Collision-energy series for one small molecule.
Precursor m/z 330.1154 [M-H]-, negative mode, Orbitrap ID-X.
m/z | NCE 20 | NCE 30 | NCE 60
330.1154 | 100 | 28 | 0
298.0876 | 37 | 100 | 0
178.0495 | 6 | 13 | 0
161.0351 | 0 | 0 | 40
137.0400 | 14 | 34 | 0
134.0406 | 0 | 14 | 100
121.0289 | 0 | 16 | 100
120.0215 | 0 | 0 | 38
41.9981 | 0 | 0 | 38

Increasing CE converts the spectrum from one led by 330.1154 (C18H17FNO4-) to one led by 121.0289 (C7H5O2-).
- Main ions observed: 298.0876 C17H13FNO3-, 178.0495 C9H8NO3-, 134.0406 C8H5FN-, 121.0289 C7H5O2-, 120.0215 C7H4O2-, 41.9981 CNO-
- Molecular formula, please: C18H18FNO4
- Annotation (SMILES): c1cc(C(=O)OC)ccc1C(=O)NCC(OC)c1cccc(F)c1
